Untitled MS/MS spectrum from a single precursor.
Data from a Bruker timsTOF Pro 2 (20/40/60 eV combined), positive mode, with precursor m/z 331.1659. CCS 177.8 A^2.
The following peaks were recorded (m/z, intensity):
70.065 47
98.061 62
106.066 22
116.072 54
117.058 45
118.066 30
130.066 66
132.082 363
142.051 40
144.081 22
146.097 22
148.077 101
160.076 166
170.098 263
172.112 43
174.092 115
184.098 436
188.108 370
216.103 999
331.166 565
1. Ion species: [M+H]+
2. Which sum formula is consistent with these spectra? C18H22N2O4
3. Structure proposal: O=C(O)C1CCN(C(=O)CCCN2C(=O)CCc3ccccc32)C1
4. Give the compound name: 1-[4-(2-oxo-1,2,3,4-tetrahydroquinolin-1-yl)butanoyl]pyrrolidine-3-carboxylic acid
